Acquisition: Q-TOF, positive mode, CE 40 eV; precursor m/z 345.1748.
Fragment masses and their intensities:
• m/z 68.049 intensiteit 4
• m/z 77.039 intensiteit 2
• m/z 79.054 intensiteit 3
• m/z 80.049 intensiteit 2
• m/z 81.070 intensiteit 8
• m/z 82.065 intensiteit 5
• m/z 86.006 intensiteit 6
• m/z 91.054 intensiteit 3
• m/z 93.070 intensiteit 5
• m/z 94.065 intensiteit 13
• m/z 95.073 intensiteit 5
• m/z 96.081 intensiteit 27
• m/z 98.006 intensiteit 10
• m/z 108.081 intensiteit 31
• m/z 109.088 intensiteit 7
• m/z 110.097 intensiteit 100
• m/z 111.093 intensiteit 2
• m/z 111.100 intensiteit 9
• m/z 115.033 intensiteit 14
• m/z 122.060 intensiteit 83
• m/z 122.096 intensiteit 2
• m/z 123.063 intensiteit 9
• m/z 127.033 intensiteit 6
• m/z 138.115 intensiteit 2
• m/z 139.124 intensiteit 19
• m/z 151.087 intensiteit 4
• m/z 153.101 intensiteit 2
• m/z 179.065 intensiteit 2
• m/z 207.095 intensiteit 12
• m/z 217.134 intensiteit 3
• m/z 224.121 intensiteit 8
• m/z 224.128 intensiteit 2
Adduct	[M+H]+
Neutral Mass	344.1671
Candidate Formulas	C18H24N4OS (+1.3 ppm), C12H26F2N4O3S (-5.4 ppm), C14H26F2O7 (+8.3 ppm); 50 CHNOPSFCl formulas within 10 ppm
Formula	C18H24N4OS
Groups	secondary amine, tertiary amine, pyridine, piperidine, thiazole
Smiles	Cc1ccc(O)c(CN(Cc2nccs2)C2CC23CCNCC3)n1
Name	2-[({6-azaspiro[2.5]octan-1-yl}[(1,3-thiazol-2-yl)methyl]amino)methyl]-6-methylpyridin-3-ol
